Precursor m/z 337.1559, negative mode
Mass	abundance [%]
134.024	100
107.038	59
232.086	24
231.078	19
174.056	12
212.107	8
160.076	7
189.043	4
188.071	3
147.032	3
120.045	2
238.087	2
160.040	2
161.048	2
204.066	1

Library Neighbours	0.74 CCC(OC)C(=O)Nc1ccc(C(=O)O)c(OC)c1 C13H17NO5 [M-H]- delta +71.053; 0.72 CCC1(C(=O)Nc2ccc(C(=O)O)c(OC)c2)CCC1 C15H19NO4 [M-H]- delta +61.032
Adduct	[M-H]-
Candidate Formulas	C20H22N2O3 (+0.4 ppm), C10H20F2N8O3 (+1.6 ppm), C15H22F4N2O2 (+4.2 ppm), C17H32Cl2S (+8.9 ppm), C12H23FN4O6 (+8.9 ppm); 45 CHNOPSFCl formulas within 10 ppm
Formula	C20H22N2O3
Fragments	232.086 C12H12N2O3-, 231.078 C12H11N2O3-, 212.107 C14H14NO-, 189.043 C10H7NO3-, 174.056 C10H8NO2-, 160.076 C10H10NO-, 134.024 C7H4NO2-, 107.038 C6H5NO-
Groups	amide, benzene ring
Smiles	CNC(=O)C1(C(=O)Nc2cccc(OCc3cccc(C)c3)c2)CC1
Name	N'1-methyl-N1-{3-[(3-methylphenyl)methoxy]phenyl}cyclopropane-1,1-dicarboxamide
Instrument	Bruker timsTOF Pro 2
Collision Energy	40 eV
Ccs	191.6
